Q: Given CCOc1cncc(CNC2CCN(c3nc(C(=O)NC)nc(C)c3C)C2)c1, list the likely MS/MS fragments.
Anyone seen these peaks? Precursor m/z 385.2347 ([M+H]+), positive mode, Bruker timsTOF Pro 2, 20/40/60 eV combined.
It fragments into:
108.0447 8 C6H6NO+
134.0719 4 C7H8N3+
136.0763 21 C8H10NO+
137.0843 4 C6H9N4+
146.0720 3 C8H8N3+
147.0823 4
148.0868 4 C8H10N3+
157.0767 4 C10H9N2+
162.0919 6 C10H12NO+
163.0985 6 C8H11N4+
174.1030 11 C10H12N3+
175.1005 5 C9H11N4+
187.0983 4 C10H11N4+
193.1090 4 C9H13N4O+
205.1088 10 C10H13N4O+
215.1295 5 C12H15N4+
221.1290 8
233.1401 16 C12H17N4O+
248.1506 4 C12H18N5O+
385.2349 100 C20H29N6O2+
Collision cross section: 195.5
